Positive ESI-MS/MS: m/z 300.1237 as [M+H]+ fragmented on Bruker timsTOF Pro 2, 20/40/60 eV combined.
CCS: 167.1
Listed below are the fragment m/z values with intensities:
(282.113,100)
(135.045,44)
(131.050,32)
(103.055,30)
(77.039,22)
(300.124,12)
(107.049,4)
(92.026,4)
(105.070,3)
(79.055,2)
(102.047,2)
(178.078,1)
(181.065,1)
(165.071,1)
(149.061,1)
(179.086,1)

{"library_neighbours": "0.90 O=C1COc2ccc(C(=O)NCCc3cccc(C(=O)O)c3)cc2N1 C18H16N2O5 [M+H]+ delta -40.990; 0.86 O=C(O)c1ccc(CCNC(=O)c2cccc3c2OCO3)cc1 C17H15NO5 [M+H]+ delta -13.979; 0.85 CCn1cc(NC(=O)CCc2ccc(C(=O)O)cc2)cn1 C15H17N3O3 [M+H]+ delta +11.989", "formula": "C17H17NO4", "fragments": "282.113 C17H16NO3+, 135.045 C8H7O2+, 131.050 C9H7O+, 107.049 C7H7O+, 105.070 C8H9+, 103.055 C8H7+, 92.026 C6H4O+, 77.039 C6H5+", "neutral_losses": "H2O (water) to 282.113", "smiles": "c1cc(OC)ccc1C(=O)NCCc1cccc(C(=O)O)c1"}
